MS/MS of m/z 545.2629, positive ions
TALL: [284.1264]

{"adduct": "[2M+Na]+", "formula": "C15H19NO3", "fragments": "284.1264 C15H19NNaO3+", "instrument": "Bruker timsTOF Pro 2", "collision_energy": "20 eV", "ccs": "230.8"}
